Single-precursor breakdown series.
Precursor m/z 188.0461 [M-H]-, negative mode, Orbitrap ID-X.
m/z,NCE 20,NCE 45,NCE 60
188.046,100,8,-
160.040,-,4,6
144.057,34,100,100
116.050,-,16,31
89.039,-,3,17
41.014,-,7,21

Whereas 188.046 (C9H6N3O2-) is the most intense fragment under gentle conditions, 144.057 (C8H6N3-) prevails under harsh ones.
Fragments: 144.057 C8H6N3-; 89.039 C7H5-
Formula: C9H7N3O2
Smiles: O=C(O)c1ccc(-c2ncn[nH]2)cc1
